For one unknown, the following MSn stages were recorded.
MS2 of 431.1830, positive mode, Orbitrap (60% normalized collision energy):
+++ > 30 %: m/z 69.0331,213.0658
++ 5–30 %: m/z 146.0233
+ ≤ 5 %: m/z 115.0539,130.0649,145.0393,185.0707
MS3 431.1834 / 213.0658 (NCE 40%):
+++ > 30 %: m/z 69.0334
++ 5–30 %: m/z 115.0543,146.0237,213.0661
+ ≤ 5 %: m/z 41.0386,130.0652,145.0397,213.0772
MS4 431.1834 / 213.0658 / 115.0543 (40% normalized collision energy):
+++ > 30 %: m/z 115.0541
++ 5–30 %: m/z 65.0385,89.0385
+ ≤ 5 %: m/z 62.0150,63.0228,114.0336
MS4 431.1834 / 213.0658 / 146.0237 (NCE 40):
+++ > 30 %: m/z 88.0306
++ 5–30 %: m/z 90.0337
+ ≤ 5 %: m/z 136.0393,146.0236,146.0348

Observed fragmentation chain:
C23H23N6O3+, minus C11H14N4O gives C12H9N2O2+
ADDUCT: [M+H]+
FORMULA: C23H22N6O3
CLASS: Azoles / Oxadiazoles
SMILES: O=C(c1ccc(-c2noc(C3CC3)n2)cc1)N1CCCN(c2nc3ncccc3o2)CC1
NAME: 1-[4-(5-CYCLOPROPYL-1,2,4-OXADIAZOL-3-YL)BENZOYL]-4-{[1,3]OXAZOLO[4,5-B]PYRIDIN-2-YL}-1,4-DIAZEPANE
